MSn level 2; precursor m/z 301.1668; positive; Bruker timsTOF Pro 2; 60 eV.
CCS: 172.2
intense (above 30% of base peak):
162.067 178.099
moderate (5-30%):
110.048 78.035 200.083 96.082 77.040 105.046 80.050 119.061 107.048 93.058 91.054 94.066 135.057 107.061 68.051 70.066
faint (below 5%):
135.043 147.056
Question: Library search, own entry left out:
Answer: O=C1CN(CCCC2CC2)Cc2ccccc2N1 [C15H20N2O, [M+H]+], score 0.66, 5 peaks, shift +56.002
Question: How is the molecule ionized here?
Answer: [M+H]+
Question: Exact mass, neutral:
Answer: 300.1586
Question: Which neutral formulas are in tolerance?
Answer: C13H21FN4O3 (-0.8 ppm), C16H20N4O2 (+3.0 ppm), C13H26F2O3S (+8.2 ppm), C13H21F5N2 (-9.9 ppm); 25 CHNOPSFCl formulas within 10 ppm
Question: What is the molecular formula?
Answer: C16H20N4O2
Question: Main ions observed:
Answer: 200.083 C11H10N3O+; 178.099 C9H12N3O+; 162.067 C8H8N3O+; 96.082 C6H10N+; 78.035 C5H4N+
Question: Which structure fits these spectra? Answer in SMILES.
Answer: C=CCN1CCC(n2nc(CC)c(CC)c(C#N)c2=O)C1=O
